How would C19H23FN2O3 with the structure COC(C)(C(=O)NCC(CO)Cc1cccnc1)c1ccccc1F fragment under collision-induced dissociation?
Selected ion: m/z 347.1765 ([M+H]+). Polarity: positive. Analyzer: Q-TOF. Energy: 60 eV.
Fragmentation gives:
mass,abundance
74.0157,3
75.0238,10
91.0552,3
92.0497,5
93.0576,8
94.0653,5
101.0390,70
103.0549,3
106.0659,5
109.0454,3
117.0578,15
120.0814,6
121.0454,100
129.0452,7
130.0658,5
138.0720,6
Ion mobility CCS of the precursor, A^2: 179.5
